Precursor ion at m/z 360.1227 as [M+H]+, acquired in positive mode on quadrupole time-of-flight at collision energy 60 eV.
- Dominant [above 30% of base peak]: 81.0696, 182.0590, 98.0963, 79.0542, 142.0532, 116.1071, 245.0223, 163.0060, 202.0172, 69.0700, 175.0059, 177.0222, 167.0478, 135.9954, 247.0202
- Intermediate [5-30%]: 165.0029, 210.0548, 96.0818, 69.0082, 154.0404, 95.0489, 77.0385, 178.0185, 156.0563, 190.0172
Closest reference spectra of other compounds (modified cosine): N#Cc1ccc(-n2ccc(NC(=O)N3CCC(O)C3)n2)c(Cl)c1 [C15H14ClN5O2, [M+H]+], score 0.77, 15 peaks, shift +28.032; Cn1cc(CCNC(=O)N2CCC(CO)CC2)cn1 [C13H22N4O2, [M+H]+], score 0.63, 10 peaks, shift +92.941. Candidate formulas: C17H18ClN5O2 (+1.5 ppm), C9H19ClF5N5O2 (+1.9 ppm), C9H23Cl2N9S (-5.6 ppm); 88 CHNOPSFCl formulas within 10 ppm. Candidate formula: C17H18ClN5O2. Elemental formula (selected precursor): C17H19ClN5O2+. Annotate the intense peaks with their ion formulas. 245.0223 C11H6ClN4O+, 202.0172 C10H5ClN3+, 142.0532 C9H6N2+, 116.1071 C6H14NO+, 98.0963 C6H12N+, 81.0696 C6H9+, 79.0542 C6H7+, 69.0700 C5H9+. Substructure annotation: alcohol, nitrile, urea, benzene ring, pyrrolidine, pyrazole, aryl chloride. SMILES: CC1CN(C(=O)Nc2ccn(-c3ccc(C#N)cc3Cl)n2)CC1CO. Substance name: rac-(3R,4R)-N-[1-(2-chloro-4-cyanophenyl)-1H-pyrazol-3-yl]-3-(hydroxymethyl)-4-methylpyrrolidine-1-carboxamide.
